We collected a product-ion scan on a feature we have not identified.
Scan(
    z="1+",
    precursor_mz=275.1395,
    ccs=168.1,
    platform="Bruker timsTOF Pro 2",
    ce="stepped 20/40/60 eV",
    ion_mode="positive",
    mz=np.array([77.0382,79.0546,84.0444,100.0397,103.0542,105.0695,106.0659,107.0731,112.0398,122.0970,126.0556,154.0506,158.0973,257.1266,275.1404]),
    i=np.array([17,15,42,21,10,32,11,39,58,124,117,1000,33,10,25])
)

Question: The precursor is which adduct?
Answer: [M+H]+
Question: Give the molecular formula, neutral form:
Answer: C15H18N2O3
Question: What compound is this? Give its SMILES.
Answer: Cc1ccc(NC(=O)CCN2C(=O)CCC2=O)cc1C
Question: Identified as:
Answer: N-(3,4-dimethylphenyl)-3-(2,5-dioxopyrrolidin-1-yl)propanamide
